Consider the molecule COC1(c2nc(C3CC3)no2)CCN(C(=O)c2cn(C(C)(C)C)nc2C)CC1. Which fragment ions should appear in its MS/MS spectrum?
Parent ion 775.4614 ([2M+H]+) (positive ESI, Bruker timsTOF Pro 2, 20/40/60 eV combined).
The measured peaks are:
-----
388.233 = 100
333.171 = 5
332.173 = 24
300.148 = 4
224.144 = 5
192.109 = 5
165.103 = 39
109.041 = 32
-----
CCS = 287.9
